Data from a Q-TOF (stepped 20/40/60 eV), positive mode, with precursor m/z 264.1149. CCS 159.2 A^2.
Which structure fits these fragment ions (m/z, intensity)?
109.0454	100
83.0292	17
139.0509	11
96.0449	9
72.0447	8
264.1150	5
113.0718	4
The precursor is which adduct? [M+H]+. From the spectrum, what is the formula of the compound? C13H14FN3O2. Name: 1-[(4-fluorophenyl)methyl]-3-[(3-methyl-1,2-oxazol-5-yl)methyl]urea. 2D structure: c1cc(CNC(=O)NCc2cc(C)no2)ccc1F.
